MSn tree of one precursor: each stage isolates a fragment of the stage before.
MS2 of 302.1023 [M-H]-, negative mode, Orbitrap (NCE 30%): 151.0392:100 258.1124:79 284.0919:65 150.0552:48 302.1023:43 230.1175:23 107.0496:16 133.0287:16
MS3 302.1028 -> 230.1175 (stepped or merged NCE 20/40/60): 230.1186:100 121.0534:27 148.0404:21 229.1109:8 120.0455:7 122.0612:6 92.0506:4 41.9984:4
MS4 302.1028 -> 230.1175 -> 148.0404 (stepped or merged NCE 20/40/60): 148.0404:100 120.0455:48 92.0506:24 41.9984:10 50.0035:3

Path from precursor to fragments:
C16H16NO5- -(C2O3)-> C14H16NO2- -(C6H10)-> C8H6NO2-
Proposed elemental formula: C16H17NO5. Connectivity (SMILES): Cc1cc2c(cc1NC(=O)C1CC=CCC1C(=O)O)OCO2.
